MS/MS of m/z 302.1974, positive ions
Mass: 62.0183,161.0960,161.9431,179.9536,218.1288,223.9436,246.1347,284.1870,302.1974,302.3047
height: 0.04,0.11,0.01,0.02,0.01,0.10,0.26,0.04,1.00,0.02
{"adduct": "[M+H]+", "candidate_formulas": "C16H23N5O (-0.5 ppm), C16H31NS2 (+1.1 ppm), C8H25ClFN9 (-1.4 ppm), C13H24FN5O2 (-4.2 ppm); 6 CHNOPSFCl formulas within 5 ppm", "formula": "C16H23N5O", "groups": "amide; benzene ring", "smiles": "C(C)CCn1nnc(NC(=O)c2ccc(C(C)(C)C)cc2)n1", "name": "4-tert-butyl-N-(2-butyl-2H-tetrazol-5-yl)benzamide", "instrument": "Orbitrap ID-X", "collision_energy": "20% (normalized)"}
